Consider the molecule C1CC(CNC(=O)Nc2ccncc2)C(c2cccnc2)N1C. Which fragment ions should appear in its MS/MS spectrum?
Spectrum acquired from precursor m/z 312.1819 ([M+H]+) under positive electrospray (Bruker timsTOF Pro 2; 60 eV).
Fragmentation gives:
Tall (over 30%):
95.0610 121.0405
Medium (5 to 30%):
78.0351 80.0503 84.0820 93.0459 117.0584 118.0653 120.0815 161.0715
Short (up to 5%):
92.0504 94.0658 96.0812 106.0659 130.0656 131.0731 132.0816 143.0742 144.0818
Ion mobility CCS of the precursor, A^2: 176.9
